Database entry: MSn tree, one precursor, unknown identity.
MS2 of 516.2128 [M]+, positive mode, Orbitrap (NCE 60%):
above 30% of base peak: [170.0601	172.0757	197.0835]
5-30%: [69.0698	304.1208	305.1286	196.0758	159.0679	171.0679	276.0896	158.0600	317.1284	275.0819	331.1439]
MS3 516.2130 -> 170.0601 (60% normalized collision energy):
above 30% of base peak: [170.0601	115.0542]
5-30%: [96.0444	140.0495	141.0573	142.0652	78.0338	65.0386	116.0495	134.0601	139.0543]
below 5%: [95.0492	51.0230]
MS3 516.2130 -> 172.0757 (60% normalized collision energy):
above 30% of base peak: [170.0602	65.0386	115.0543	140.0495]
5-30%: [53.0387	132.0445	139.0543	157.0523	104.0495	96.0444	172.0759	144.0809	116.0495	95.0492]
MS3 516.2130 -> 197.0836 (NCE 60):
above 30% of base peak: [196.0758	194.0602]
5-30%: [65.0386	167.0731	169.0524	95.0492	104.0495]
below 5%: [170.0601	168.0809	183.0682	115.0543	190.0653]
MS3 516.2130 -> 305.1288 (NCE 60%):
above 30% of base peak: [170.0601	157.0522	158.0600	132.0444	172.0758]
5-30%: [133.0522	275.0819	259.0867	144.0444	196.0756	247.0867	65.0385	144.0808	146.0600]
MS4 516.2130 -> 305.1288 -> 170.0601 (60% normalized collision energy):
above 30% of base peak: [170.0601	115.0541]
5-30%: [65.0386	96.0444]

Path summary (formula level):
C29H30N3O6+ -(C18H22N2O5)-> C11H8NO+
C29H30N3O6+ -(C18H20N2O5)-> C11H10NO+
C29H30N3O6+ -(C16H19N2O5)-> C13H11NO+
C29H30N3O6+ -(C10H13NO4)-> C19H17N2O2+ -(C8H9NO)-> C11H8NO+
1. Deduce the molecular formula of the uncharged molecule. C29H30N3O6+
2. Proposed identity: CY2-SE
3. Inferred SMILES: CCN1C(=CC=Cc2oc3ccccc3[n+]2CCCCCC(=O)ON2C(=O)CCC2=O)Oc2ccccc21
